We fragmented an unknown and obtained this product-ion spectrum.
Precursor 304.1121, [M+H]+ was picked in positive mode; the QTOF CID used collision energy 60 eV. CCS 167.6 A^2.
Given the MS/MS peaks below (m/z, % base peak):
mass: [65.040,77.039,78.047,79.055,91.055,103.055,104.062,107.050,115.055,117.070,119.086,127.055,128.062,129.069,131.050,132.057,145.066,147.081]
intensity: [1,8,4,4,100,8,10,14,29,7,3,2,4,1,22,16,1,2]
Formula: C15H17N3O2S
Resolved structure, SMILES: c1(C)nnc(N(C)C(=O)C2(c3ccccc3OC)CC2)s1
